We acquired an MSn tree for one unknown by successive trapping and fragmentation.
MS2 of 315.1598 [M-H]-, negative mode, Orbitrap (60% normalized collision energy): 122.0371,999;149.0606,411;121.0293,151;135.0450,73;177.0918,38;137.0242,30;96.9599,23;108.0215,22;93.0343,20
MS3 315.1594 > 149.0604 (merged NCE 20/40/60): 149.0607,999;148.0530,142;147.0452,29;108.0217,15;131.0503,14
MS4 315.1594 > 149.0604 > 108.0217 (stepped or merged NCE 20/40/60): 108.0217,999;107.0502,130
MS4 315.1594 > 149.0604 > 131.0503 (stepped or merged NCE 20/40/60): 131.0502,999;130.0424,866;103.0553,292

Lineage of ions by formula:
C19H23O4- -(C10H14O2)-> C9H9O2- -(C3H5)-> C6H4O2-
C19H23O4- -(C10H14O2)-> C9H9O2- -(H2O)-> C9H7O-
FORMULA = C19H24O4
NAME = Heminordihydroguaiaretic acid
SMILES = COc1cc(CC(C)C(C)Cc2ccc(O)c(O)c2)ccc1O
